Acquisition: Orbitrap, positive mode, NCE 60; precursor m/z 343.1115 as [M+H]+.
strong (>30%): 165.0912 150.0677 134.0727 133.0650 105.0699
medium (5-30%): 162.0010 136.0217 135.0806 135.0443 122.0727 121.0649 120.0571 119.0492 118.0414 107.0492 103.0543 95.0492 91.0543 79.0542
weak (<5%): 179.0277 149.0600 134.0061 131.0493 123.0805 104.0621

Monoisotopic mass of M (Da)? 342.1038
Identify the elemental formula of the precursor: C18H19N2O3S+
Annotated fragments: 165.0912 C10H13O2+, 150.0677 C9H10O2+, 134.0727 C9H10O+, 133.0650 C9H9O+, 105.0699 C8H9+
Composition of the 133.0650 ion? C9H9O+
What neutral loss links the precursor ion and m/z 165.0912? C8H6N2OS
From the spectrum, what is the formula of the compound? C18H18N2O3S
Double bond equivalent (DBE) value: 11
Anyone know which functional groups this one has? amide; methoxy; benzene ring; thiazole
Annotation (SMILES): COc1ccc(C(C)NC(=O)c2ccc3ncsc3c2)cc1OC
Chemical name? N-[1-(3,4-dimethoxyphenyl)ethyl]-1,3-benzothiazole-6-carboxamide
